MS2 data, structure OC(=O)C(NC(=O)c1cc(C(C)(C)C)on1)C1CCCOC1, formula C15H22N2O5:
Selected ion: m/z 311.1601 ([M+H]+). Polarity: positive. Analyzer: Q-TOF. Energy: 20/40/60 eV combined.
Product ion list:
MAJOR (> 30 %):
265.155 [C14H21N2O3+]	311.161 [C15H23N2O5+]
MODERATE (5–30 %):
152.071 [C8H10NO2+]	97.065 [C6H9O+]	115.075 [C6H11O2+]	169.097 [C8H13N2O2+]
MINOR (≤ 5 %):
79.055 [C6H7+]	85.065 [C5H9O+]	247.146 [C14H19N2O2+]	140.071 [C7H10NO2+]
Collision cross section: 175.2
